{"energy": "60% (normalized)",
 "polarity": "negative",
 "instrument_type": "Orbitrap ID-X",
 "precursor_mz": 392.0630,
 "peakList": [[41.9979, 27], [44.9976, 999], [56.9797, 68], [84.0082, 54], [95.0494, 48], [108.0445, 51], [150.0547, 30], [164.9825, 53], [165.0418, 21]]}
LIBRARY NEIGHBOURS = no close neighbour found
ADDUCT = [M+HCOO]-
FORMULA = C17H17NO3S2
SMILES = Cc1cc(C(=O)NCC(O)c2ccc(-c3cccs3)s2)c(C)o1
